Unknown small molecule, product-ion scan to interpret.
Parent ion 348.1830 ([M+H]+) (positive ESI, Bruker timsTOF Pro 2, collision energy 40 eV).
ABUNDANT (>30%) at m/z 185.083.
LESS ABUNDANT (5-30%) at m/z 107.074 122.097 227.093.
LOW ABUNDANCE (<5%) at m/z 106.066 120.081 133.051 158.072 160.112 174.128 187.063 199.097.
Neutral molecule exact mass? 347.1746
Which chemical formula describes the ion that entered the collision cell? C20H22N5O+
Loss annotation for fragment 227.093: C8H11N
State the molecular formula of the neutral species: C20H21N5O
Suggested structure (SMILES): Cc1ccc(N(C)C(=O)CCc2c(C)nc3c(C#N)cnn3c2C)cc1
